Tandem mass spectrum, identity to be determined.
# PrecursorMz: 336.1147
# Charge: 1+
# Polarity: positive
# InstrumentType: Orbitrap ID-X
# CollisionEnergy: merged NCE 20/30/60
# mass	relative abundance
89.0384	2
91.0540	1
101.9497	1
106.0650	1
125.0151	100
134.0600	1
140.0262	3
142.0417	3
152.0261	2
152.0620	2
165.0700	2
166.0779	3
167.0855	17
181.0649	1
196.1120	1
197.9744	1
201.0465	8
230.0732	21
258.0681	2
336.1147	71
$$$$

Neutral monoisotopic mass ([M+H]+): 336.1147 - 1.0073 = 335.1074 Da
Of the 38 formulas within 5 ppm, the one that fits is C21H18ClNO (-0.8 ppm, RDBE 13).
MS2 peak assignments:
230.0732 C14H13ClN+, loss of C7H6O
167.0855 C13H11+, loss of C8H8ClNO
125.0151 C7H6Cl+, loss of C14H13NO; chlorobenzyl
Identified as N-(2-chlorobenzyl)-2,2-diphenylacetamide (C21H18ClNO); SMILES: O=C(NCc1ccccc1Cl)C(c1ccccc1)c1ccccc1
